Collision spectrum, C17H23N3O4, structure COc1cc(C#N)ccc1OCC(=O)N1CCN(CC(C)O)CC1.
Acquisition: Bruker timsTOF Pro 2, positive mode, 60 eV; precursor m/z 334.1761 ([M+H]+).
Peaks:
strong (>30%): 70.066 97.077 99.092 146.024 147.032
medium (5-30%): 68.050 82.065 83.060 84.068 84.080 86.060 88.075 102.034 112.075 125.108
Ion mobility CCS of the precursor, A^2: 183.5
